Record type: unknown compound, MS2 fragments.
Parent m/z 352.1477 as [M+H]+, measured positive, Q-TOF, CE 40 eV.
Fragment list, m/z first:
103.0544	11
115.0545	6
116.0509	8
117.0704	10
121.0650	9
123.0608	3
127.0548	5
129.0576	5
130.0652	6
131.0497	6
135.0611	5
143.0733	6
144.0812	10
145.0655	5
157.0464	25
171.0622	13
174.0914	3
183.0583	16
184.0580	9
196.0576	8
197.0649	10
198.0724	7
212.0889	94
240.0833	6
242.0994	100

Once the [M+H]+ adduct is accounted for, M = 352.1477 - 1.0073 = 351.1404 Da.
Of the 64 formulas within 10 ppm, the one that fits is C17H19F2N3O3 (+2.8 ppm, RDBE 9).
What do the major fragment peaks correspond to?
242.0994 C12H14F2NO2+, loss of C5H6N2O
212.0889 C11H12F2NO+, loss of C6H8N2O2
197.0649 C10H9F2NO+, loss of C7H11N2O2
171.0622 C9H9F2O+, loss of C8H11N3O2
157.0464 C8H7F2O+, loss of C9H13N3O2
144.0812 C10H10N+, loss of C7H10F2N2O3
121.0650 C8H9O+, loss of C9H11F2N3O2
117.0704 C9H9+, loss of C8H11F2N3O3
103.0544 C8H7+, loss of C9H13F2N3O3
Fragment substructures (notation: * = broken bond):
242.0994 *CN1CCOC(c2cccc(OC(F)F)c2)C1
171.0622 *CC(*)c1cccc(OC(F)F)c1
157.0464 *C(*)c1cccc(OC(F)F)c1
These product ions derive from FC(F)Oc1cccc(C2CN(Cc3noc(C4CC4)n3)CCO2)c1, molecular formula C17H19F2N3O3.
